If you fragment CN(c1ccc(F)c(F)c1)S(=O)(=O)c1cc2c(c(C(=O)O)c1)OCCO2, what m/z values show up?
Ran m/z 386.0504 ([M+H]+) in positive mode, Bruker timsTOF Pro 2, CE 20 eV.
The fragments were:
142.0470 10 C7H6F2N+
143.0547 100
179.0345 13
195.0293 4
207.0405 6
242.9962 57 C9H7O6S+
322.0886 3
